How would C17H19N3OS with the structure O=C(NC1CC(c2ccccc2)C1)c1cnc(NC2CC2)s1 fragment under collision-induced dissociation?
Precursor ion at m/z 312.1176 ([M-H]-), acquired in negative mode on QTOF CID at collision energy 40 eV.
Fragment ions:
Mass;rel_int;Annotation
81.0461;22;
97.9945;100;C3H2N2S-
134.0347;33;
139.0330;59;C6H7N2S-
151.9923;35;C5H2N3OS-
167.0150;60;C6H5N3OS-
238.0974;36;
271.0788;48;C14H13N3OS-
